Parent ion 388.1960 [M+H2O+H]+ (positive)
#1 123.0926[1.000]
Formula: C19H23N5O3
Precursor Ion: C19H26N5O4+
Smiles: COCCN1C(=O)CC(CNc2nc3ccccc3o2)C1c1cnn(C)c1
Instrument: Bruker timsTOF Pro 2
Collision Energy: 40 eV
Ccs: 193.3
